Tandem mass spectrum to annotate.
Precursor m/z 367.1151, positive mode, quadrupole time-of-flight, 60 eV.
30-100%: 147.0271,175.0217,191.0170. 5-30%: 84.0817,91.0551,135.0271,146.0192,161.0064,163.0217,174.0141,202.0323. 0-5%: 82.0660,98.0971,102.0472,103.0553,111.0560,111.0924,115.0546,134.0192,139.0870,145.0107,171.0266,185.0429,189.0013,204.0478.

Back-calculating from [M+H]+, 367.1151 - 1.0073 yields a neutral mass of 366.1078 Da.
Elemental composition C17H22N2O3S2 (+1.7 ppm, RDBE 8), picked from 130 formulas within 10 ppm.
Interpretation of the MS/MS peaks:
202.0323 C11H8NOS+, loss of C6H15NO2S
175.0217 C10H7OS+, loss of C7H16N2O2S
174.0141 C10H6OS+, loss of C7H17N2O2S
163.0217 C9H7OS+, loss of C8H16N2O2S
161.0064 C9H5OS+, loss of C8H18N2O2S
147.0271 C9H7S+, loss of C8H16N2O3S
146.0192 C9H6S+, loss of C8H17N2O3S
135.0271 C8H7S+, loss of C9H16N2O3S
84.0817 C5H10N+, loss of C12H13NO3S2; tetrahydropyridinium (piperidine type)
Matched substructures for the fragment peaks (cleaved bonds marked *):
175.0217 *Cc1c(C(*)=O)sc2ccccc12
174.0141 *Cc1c(C(*)=O)sc2ccccc12
163.0217 *C(=O)c1sc2ccccc2c1*
161.0064 *C(=O)c1sc2ccccc2c1*
The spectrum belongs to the C17H22N2O3S2 compound CNC1CCCN(C(=O)c2sc3ccccc3c2CS(C)(=O)=O)C1.
